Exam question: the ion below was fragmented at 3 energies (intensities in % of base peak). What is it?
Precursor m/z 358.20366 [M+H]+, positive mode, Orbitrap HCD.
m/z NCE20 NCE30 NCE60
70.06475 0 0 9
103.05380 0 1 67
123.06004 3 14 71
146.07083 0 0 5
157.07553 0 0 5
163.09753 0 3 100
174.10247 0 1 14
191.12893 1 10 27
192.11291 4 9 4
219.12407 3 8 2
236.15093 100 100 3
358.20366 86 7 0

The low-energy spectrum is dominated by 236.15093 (C11H18N5O+), the high-energy spectrum by 163.09753 (C8H11N4+).
{"fragments": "236.15093 C11H18N5O+, 191.12893 C10H15N4+, 174.10247 C10H12N3+, 163.09753 C8H11N4+, 123.06004 C8H8F+, 103.05380 C8H7+", "formula": "C19H24FN5O", "smiles": "Cc1nc(C(N)=O)nc(N2CCC(NC(C)c3ccccc3F)C2)c1C", "name": "4-[(3R)-3-{[1-(2-fluorophenyl)ethyl]amino}pyrrolidin-1-yl]-5,6-dimethylpyrimidine-2-carboxamide"}
